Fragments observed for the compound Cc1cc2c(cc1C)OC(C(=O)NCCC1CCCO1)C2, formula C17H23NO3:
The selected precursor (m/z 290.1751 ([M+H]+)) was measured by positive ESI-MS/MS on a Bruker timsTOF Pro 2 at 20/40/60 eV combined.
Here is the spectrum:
INTENSE (over 30%) | 119.0864 [C9H11+] / 147.0813 [C10H11O+] / 290.1757 [C17H24NO3+]
MODERATE (5 to 30%) | 77.0387 [C6H5+] / 79.0545 [C6H7+] / 81.0701 [C6H9+] / 91.0550 [C7H7+] / 103.0549 [C8H7+] / 104.0624 [C8H8+] / 116.1077 [C6H14NO+] / 117.0706 [C9H9+] / 192.1027 [C11H14NO2+] / 204.1019 [C12H14NO2+] / 272.1652 [C17H22NO2+]
FAINT (up to 5%) | 97.0654 [C6H9O+] / 105.0699 [C8H9+] / 115.0553 [C9H7+] / 132.0573 [C9H8O+] / 149.0945 / 175.0761 [C11H11O2+]
Ion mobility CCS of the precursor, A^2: 173.8
